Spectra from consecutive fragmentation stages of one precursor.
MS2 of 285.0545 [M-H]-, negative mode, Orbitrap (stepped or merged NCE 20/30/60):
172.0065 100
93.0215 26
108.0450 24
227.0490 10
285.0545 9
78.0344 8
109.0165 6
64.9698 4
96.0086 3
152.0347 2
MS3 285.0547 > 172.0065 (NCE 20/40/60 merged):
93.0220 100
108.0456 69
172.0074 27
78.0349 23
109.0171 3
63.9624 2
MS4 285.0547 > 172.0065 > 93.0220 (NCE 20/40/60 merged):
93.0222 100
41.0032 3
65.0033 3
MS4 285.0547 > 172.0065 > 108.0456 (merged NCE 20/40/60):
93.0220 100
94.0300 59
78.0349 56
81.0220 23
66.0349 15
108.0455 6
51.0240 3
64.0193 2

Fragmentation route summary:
C11H13N2O5S- -(C5H7NO2)-> C6H6NO3S- -(CH3O2S)-> C5H3NO-
C11H13N2O5S- -(C5H7NO2)-> C6H6NO3S- -(O2S)-> C6H6NO-
Formula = C11H14N2O5S
Smiles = C=CCN(CC(=O)O)S(=O)(=O)c1cncc(OC)c1
